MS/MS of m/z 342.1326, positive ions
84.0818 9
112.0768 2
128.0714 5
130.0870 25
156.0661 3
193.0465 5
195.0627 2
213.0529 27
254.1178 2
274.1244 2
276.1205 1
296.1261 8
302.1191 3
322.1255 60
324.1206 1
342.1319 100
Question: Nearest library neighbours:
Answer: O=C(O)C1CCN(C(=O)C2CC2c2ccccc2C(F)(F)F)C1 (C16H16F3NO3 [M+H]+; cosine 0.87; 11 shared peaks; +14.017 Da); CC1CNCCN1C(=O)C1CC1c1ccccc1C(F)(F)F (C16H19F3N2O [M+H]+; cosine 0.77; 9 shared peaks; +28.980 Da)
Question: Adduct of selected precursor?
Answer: [M+H]+
Question: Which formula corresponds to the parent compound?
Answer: C17H18F3NO3
Question: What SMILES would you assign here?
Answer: CC1(C(=O)O)CCN(C(=O)C2CC2c2ccccc2C(F)(F)F)C1
Question: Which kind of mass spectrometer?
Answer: Bruker timsTOF Pro 2
Question: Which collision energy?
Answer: 20 eV
